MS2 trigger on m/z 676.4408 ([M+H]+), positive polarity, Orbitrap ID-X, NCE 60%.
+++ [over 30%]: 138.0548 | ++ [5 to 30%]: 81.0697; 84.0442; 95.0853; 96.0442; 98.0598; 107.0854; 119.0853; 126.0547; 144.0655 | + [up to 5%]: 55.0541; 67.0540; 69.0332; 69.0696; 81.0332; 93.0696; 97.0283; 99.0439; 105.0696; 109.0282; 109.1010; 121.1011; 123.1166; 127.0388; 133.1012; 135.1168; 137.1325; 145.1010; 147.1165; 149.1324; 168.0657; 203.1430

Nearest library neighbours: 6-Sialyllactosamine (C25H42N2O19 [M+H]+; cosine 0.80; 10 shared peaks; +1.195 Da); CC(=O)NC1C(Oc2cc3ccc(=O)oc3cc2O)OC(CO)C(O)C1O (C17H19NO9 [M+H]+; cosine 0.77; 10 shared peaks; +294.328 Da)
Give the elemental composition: C38H61NO9
Assign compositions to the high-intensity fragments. 144.0655 C6H10NO3+, 138.0548 C7H8NO2+, 126.0547 C6H8NO2+, 98.0598 C5H8NO+, 96.0442 C5H6NO+, 95.0853 C7H11+, 84.0442 C4H6NO+, 81.0697 C6H9+
What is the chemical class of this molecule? Prenol lipids / Terpene glycosides
What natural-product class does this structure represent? Terpenoids / Triterpenoids
Substructures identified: carboxylic acid; amide; alcohol; glycoside
Putative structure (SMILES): CC(=O)NC1C(OC2CCC3(C)C(CCC4(C)C3CC=C3C5CC(C)(C)CCC5(C(=O)O)C(O)CC34C)C2(C)C)OC(CO)C(O)C1O
Q: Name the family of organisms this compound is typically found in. Fabaceae
